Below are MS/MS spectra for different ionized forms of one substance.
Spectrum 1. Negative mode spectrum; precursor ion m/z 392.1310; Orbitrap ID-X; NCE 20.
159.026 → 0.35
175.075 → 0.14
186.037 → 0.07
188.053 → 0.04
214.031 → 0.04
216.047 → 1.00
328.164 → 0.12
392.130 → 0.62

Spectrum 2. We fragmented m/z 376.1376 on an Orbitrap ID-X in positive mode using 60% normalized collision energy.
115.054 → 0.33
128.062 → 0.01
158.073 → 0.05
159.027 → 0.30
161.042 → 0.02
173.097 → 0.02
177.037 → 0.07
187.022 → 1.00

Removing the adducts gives 393.1383 from 392.1310 as [M-H]-; 393.1409 from 376.1376 as [M+H-H2O]+.
Neutral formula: C23H23NO3S. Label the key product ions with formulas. from the [M-H]- precursor, 188.053 C11H10NS-; 186.037 C11H8NS-; 175.075 C11H11O2-; 159.026 C10H7S-. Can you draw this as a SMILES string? c1c(OC)ccc2c1CCCC2(O)CNC(=O)c1ccc(-c2ccsc2)cc1.
